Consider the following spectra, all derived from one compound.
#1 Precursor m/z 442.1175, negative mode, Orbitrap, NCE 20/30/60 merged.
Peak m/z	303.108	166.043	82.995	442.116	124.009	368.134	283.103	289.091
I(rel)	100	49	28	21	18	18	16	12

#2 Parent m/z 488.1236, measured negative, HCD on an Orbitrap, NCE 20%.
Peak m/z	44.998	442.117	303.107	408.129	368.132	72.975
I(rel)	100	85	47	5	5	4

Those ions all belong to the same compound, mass 443.1248 from 442.1175 as [M-H]-, 443.1254 from 488.1236 as [M+HCOO]-.
Formula: C21H22FN5OS2
Fragments: from the [M-H]- precursor, 303.108 C15H16FN4S-; 289.091 C14H14FN4S-; 82.995 C4H3S-
Smiles: N1(c2cc(SCC(=O)NCc3cccs3)ncn2)CCN(c2ccccc2F)CC1
